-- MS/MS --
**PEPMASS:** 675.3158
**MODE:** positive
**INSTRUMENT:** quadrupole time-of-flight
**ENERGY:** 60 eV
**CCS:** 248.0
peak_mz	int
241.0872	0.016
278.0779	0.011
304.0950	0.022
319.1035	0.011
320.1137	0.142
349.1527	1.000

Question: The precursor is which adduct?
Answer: [2M+Na]+
Question: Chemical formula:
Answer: C19H22N2O3
Question: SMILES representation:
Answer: CCOc1ccccc1Oc1ccccc1C(=O)N1CCC(N)C1
